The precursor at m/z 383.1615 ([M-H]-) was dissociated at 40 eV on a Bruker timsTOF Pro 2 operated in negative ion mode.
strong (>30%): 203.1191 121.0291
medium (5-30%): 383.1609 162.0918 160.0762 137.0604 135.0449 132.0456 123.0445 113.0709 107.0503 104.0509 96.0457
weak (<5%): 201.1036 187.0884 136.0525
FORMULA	C21H24N2O5
FRAGMENTS	203.1191 C12H15N2O-, 121.0291 C7H5O2-, 113.0709 C5H9N2O-, 104.0509 C7H6N-, 96.0457 C5H6NO-
SMILES	COc1ccc2c(c1)OCCN(C(C)C(=O)NCc1ccc(C(=O)O)cc1)C2
